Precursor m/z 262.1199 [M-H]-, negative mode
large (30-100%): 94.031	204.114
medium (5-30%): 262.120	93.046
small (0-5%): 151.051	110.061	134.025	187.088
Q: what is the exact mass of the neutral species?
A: 263.1270
Q: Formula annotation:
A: C13H17N3O3
Q: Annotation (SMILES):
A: CC1NC(=O)CCC1NC(=O)COc1cccnc1
Q: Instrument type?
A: Bruker timsTOF Pro 2
Q: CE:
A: 20/40/60 eV combined
Q: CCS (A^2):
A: 161.7
